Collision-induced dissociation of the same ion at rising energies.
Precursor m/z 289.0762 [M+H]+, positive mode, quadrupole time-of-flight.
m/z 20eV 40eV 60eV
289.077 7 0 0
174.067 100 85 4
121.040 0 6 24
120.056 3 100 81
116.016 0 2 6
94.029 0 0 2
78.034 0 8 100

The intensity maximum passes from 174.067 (C9H8N3O+) at low energy to 78.034 (C5H4N+) at high energy.
Q: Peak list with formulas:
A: 174.067 C9H8N3O+; 120.056 C6H6N3+; 78.034 C5H4N+
Q: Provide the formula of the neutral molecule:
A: C13H12N4O2S
Q: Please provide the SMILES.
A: Cc1csc(=O)n1CCc1nc(-c2ccccn2)no1
